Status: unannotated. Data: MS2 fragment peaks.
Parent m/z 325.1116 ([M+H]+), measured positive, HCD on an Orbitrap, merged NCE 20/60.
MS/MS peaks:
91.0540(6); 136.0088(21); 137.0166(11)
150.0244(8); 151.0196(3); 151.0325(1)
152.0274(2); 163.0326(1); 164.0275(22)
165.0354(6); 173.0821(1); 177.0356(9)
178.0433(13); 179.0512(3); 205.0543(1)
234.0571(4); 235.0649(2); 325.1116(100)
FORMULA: C17H16N4OS
SMILES: O=C1CN(c2nc3cnccc3s2)CCN1Cc1ccccc1
